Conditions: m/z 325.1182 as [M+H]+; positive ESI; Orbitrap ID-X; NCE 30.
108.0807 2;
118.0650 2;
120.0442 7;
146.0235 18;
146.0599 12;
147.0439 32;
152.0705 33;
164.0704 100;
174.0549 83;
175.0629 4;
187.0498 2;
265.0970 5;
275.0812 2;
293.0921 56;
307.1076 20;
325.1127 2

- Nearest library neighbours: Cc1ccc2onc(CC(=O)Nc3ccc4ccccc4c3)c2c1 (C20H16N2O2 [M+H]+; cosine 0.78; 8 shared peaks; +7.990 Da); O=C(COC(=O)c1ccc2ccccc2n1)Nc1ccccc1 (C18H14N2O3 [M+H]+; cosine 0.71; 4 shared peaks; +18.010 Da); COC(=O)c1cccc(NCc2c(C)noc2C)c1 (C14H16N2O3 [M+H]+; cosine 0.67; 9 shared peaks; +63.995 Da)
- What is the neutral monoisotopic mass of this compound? 324.1110
- Which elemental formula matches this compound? C18H16N2O4
- What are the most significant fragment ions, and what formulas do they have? 293.0921 C17H13N2O3+, 174.0549 C10H8NO2+, 164.0704 C9H10NO2+
- Structure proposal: COC(=O)c1cccc(NC(=O)Cc2noc3ccc(C)cc23)c1
